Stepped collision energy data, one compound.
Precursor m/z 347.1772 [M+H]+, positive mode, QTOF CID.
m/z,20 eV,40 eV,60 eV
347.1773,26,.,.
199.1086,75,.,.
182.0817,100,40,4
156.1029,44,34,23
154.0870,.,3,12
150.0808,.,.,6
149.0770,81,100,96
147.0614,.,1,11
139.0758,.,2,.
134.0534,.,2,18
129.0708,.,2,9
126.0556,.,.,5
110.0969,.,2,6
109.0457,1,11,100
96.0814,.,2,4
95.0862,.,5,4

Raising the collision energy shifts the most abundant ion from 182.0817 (C9H12NO3+) to 109.0457 (C7H6F+).
{"fragments": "199.1086 C9H15N2O3+; 182.0817 C9H12NO3+; 156.1029 C8H14NO2+; 149.0770 C10H10F+; 147.0614 C10H8F+; 134.0534 C9H7F+; 109.0457 C7H6F+", "formula": "C19H23FN2O3", "smiles": "O=C(NC1CCCc2cc(F)ccc21)N1CCC2(CCOC2=O)CC1", "name": "N-(6-fluoro-1,2,3,4-tetrahydronaphthalen-1-yl)-1-oxo-2-oxa-8-azaspiro[4.5]decane-8-carboxamide"}
